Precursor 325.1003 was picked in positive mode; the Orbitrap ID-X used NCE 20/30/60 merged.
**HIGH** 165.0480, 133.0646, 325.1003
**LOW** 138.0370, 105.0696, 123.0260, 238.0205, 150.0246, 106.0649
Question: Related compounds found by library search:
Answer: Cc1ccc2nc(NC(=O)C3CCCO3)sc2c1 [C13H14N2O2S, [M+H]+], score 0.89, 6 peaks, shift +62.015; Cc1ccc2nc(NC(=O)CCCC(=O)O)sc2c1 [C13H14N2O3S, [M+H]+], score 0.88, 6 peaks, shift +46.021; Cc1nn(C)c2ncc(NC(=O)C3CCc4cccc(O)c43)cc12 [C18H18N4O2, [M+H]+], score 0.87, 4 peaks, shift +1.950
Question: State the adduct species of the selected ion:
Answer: [M+H]+
Question: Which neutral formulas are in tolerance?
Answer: C18H16N2O2S (-0.7 ppm), C12H21ClF4OS (-2.3 ppm), C12H19Cl2FN4O (+3.2 ppm), C12H18ClF5O2 (+4.6 ppm); 36 CHNOPSFCl formulas within 5 ppm
Question: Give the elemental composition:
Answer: C18H16N2O2S
Question: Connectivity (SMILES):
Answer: Cc1ccc2nc(NC(=O)Cc3ccc4c(c3)CCO4)sc2c1
